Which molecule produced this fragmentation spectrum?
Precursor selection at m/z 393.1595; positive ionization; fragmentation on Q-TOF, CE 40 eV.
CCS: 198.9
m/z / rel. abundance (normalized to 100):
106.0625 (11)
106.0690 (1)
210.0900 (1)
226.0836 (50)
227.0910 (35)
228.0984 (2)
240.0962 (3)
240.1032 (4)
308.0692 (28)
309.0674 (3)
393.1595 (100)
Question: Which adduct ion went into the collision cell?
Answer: [M+Na]+
Question: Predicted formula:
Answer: C21H23FN2O3
Question: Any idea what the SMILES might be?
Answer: O=C(COc1ccccc1C(=O)N1CCCCC1)NCc1ccc(F)cc1
Question: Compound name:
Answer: N-[(4-fluorophenyl)methyl]-2-[2-(piperidine-1-carbonyl)phenoxy]acetamide
